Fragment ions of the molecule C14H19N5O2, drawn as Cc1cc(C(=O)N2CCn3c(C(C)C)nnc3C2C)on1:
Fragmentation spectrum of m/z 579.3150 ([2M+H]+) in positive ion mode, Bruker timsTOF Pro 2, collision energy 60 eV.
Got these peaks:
   Product m/z      rel. int.     assignment
       82.0303              6        C4H4NO+
      110.0263              4
      138.1028             80       C7H12N3+
      150.0914              2
      153.0663              8      C7H9N2O2+
      165.1139              4       C8H13N4+
      179.0827              4     C9H11N2O2+
      179.0868              2
      181.1447              7       C9H17N4+
      205.0762              2
      247.1202              3    C12H15N4O2+
      274.1299              2    C13H16N5O2+
      290.1609            100    C14H20N5O2+
